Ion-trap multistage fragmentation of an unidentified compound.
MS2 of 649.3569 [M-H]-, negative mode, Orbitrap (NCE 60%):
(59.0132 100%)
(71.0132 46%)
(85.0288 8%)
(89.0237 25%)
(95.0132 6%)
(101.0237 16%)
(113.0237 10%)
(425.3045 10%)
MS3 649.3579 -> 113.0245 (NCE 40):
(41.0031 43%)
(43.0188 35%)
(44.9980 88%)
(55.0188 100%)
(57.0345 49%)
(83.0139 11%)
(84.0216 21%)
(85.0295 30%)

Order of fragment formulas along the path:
C35H53O11- -(C30H48O8)-> C5H5O3-
Q: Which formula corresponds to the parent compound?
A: C35H54O11
Q: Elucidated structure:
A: CC1(C)CCC2(C(=O)O)CCC3=C(CCC4C3(C)CCC3C4(C)CC(O)C(OC4OC(CO)C(O)C(O)C4O)C3(C)C(=O)O)C2C1
Q: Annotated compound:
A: Fallaxsaponin A
